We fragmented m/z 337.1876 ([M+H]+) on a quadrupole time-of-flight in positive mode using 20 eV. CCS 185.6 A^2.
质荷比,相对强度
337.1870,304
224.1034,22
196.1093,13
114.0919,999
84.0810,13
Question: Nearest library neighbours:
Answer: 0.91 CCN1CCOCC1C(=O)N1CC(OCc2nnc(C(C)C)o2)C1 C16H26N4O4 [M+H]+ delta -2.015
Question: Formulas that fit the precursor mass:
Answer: C16H24N4O4 (+1.7 ppm), C11H25ClN8O2 (+4.2 ppm), C11H24F4N4O3 (+5.6 ppm), C17H25FN4S (+5.7 ppm), C13H25F5N2O2 (-9.8 ppm); 29 CHNOPSFCl formulas within 10 ppm
Question: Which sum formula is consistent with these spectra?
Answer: C16H24N4O4
Question: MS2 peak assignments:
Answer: 114.0919 C6H12NO+
Question: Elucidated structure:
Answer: CCN1CCOCC1C(=O)N1CC(OCc2nc(C3CC3)no2)C1
Question: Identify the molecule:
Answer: 3-{3-[(3-cyclopropyl-1,2,4-oxadiazol-5-yl)methoxy]azetidine-1-carbonyl}-4-ethylmorpholine
